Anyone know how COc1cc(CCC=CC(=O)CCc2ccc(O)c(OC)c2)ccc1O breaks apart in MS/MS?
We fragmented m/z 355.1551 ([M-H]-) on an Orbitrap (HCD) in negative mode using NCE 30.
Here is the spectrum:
83.0499:75 121.0293:7 204.0791:5 219.1025:100 233.1183:10 355.1559:2
